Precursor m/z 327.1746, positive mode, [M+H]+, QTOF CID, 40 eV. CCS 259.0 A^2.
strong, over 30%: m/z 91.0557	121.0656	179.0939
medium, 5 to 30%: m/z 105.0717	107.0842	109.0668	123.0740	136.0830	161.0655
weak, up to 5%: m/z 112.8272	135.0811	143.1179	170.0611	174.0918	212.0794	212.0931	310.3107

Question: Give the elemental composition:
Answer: C16H26N2O3S
Question: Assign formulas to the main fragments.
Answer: 135.0811 C9H11O+, 121.0656 C8H9O+, 107.0842 C8H11+
Question: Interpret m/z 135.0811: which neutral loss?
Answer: C7H16N2O2S
Question: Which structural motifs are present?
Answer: sulfonamide, benzene ring
Question: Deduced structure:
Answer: CCOc1ccccc1CN(C)S(=O)(=O)N(C)C(C)C1CC1
